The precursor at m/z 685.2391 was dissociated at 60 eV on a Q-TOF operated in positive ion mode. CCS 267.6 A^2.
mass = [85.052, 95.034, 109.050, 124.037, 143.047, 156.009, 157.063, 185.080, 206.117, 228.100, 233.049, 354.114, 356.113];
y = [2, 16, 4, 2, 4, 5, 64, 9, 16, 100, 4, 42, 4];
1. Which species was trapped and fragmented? [2M+Na]+
2. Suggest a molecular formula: C18H21NO3S
3. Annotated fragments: 354.114 C18H21NNaO3S+, 228.100 C12H15NNaO2+, 157.063 C9H10NaO+
4. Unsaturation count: 9
5. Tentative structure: Cc1ccc(C)c(OCC(=O)NCCS(=O)c2ccccc2)c1
